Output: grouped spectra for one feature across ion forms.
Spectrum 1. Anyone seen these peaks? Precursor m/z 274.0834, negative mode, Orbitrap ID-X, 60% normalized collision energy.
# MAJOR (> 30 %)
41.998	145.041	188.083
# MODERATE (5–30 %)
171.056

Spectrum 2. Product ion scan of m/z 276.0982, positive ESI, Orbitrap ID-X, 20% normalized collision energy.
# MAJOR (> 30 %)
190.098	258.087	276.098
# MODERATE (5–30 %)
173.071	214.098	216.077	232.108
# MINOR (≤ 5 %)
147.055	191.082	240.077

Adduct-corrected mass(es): 275.0907 from 274.0834 as [M-H]-; 275.0909 from 276.0982 as [M+H]+.
- MolecularFormula: C13H13N3O4
- Main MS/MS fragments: from the [M-H]- precursor, 188.083 C10H10N3O-, 171.056 C10H7N2O-, 145.041 C8H5N2O-, 41.998 CNO-
- Class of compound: Organoheterocyclic compounds > Diazanaphthalenes > Benzodiazines
- What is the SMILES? CC(NC(=O)CC(=O)O)c1nc(=O)c2ccccc2[nH]1
